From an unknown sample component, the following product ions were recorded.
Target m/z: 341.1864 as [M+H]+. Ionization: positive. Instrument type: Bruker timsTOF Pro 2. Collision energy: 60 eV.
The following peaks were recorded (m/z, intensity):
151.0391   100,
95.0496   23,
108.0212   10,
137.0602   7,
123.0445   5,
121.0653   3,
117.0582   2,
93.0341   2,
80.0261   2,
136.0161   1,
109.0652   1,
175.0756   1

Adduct [M+H]+ -> M = 341.1864 - 1.0073 = 340.1791 Da
formula_candidates=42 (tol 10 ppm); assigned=C20H24N2O3; error=+1.3 ppm; rdbe=10
Proposed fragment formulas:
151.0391 C8H7O3+, loss of C12H18N2
137.0602 C8H9O2+, loss of C12H16N2O
123.0445 C7H7O2+, loss of C13H18N2O
95.0496 C6H7O+, loss of C14H18N2O2
Structure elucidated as CCCOc1cc(OC)ccc1C(=O)NCC1(c2ccccn2)CC1; its formula is C20H24N2O3.
